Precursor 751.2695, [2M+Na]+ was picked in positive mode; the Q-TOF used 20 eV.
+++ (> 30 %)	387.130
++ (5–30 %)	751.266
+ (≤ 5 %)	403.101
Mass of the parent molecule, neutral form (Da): 364.1399. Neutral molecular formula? C19H19F3N2O2.
